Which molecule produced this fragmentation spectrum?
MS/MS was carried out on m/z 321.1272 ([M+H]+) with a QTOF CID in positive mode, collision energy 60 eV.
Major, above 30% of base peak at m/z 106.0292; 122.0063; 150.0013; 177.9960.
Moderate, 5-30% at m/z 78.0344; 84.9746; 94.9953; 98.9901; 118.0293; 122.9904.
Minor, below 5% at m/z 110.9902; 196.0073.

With [M+H]+ as the ion type, we get M = 321.1272 - 1.0073 = 320.1199.
55 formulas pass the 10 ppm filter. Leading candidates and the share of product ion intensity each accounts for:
C9H20N8OS2 -0.7 ppm, 44%
C10H19F3N2O6 +1.3 ppm, 53%
C16H20N2O3S +1.4 ppm, 100%
C10H21N6O2PS +4.7 ppm, 73%
C9H17FN8O2S +6.3 ppm, 73%
Formula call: C16H20N2O3S | +1.4 ppm | RDBE 8
Key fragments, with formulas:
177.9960 C8H4NO2S+, loss of C8H17NO
150.0013 C7H4NOS+, loss of C9H17NO2
122.0063 C6H4NS+, loss of C10H17NO3
106.0292 C6H4NO+, loss of C10H17NO2S
78.0344 C5H4N+, loss of C11H17NO3S
Fragmentation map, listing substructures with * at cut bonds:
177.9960 *C(=O)c1csc(-c2ccoc2)n1
150.0013 *c1csc(-c2ccoc2)n1
Top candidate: 1-[2-(furan-3-yl)-1,3-thiazole-4-carbonyl]-3-propoxypiperidine, C16H20N2O3S, SMILES CCCOC1CCCN(C(=O)c2csc(-c3ccoc3)n2)C1
